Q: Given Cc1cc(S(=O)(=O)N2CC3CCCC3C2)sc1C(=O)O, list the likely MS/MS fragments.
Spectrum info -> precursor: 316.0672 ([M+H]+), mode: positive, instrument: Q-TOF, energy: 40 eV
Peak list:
s over 30%	94.9954 110.0973 141.0014
m 5 to 30%	85.0106 113.0067 156.9965 204.9636
CCS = 167.4
